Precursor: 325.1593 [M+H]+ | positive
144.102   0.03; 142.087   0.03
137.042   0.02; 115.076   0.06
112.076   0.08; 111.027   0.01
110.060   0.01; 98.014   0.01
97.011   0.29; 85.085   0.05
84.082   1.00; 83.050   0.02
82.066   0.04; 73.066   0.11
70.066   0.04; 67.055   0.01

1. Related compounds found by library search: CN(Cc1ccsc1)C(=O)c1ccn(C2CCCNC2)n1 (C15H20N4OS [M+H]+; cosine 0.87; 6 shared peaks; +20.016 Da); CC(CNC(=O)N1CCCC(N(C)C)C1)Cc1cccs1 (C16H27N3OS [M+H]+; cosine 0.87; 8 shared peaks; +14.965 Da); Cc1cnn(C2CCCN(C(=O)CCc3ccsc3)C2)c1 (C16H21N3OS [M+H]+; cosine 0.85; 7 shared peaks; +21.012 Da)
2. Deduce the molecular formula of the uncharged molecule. C16H24N2O3S
3. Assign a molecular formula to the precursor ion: C16H25N2O3S+
4. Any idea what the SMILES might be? COC(=O)C1CCCN(C(=O)NCC(C)Cc2cccs2)C1
5. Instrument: Bruker timsTOF Pro 2
6. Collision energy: 60 eV
